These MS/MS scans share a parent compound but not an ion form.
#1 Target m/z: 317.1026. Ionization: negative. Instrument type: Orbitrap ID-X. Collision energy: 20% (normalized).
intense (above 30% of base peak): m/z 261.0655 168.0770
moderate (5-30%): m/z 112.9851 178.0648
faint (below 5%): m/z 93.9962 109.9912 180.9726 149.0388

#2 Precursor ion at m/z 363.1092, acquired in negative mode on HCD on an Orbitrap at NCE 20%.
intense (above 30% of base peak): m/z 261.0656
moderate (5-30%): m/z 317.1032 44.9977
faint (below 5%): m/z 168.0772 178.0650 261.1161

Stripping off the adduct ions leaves 318.1099 from 317.1026 as [M-H]-, 318.1110 from 363.1092 as [M+HCOO]-.
1. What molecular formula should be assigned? C10H18N6O4S
2. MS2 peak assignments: from the [M+HCOO]- precursor, 317.1032 C10H17N6O4S-, 168.0772 C7H10N3O2-
3. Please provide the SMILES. CNS(=O)(=O)N1CCN(C(=O)Cn2ncn(C)c2=O)CC1
